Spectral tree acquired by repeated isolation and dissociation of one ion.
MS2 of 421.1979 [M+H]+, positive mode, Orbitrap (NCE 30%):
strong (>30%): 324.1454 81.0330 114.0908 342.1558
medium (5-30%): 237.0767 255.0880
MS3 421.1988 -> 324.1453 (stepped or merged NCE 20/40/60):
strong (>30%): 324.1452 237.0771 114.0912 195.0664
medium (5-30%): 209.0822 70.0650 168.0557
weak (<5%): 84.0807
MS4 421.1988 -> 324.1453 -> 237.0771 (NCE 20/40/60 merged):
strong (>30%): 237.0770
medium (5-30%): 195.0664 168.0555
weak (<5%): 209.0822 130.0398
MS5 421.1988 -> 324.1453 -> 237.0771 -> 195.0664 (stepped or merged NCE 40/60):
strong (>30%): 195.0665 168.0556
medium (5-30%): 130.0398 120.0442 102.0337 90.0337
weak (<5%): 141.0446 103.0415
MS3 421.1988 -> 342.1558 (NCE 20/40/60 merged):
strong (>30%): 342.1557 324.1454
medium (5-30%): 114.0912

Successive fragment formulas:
C22H25N6O3+ -(C5H7NO)-> C17H18N5O2+ -(C4H9NO)-> C13H9N4O+ -(C2H2O)-> C11H7N4+
- Molecular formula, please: C22H24N6O3
- Translate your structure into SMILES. Nc1c(C(=O)NCc2ccco2)c2nc3ccccc3nc2n1CCN1CCOCC1
